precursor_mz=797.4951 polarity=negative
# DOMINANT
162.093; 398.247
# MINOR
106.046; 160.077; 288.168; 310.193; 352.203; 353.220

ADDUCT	[2M-H]-
FORMULA	C23H33N3O3
SMILES	O=C(C1CCCCC1)N1CCC(NC(=O)N(Cc2cccc(O)c2)C2CC2)CC1
INSTRUMENT	Bruker timsTOF Pro 2
COLLISION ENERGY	60 eV
CCS	282.2
